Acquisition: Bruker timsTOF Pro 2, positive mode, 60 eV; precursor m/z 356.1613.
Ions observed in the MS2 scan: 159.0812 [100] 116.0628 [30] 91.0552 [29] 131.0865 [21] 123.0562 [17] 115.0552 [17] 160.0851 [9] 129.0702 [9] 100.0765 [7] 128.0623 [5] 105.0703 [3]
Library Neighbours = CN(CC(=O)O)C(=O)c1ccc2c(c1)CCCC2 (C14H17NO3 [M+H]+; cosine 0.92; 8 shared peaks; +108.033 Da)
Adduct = [M+H]+
Neutral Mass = 355.1532
Formula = C19H21N3O4
Precursor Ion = C19H22N3O4+
Fragments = 159.0812 C11H11O+, 131.0865 C10H11+, 129.0702 C10H9+, 128.0623 C10H8+, 123.0562 C6H7N2O+, 116.0628 C9H8+, 115.0552 C9H7+, 100.0765 C5H10NO+
Smiles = Cc1ccc2c(CC(=O)NC3(c4ncon4)CCOCC3)coc2c1C
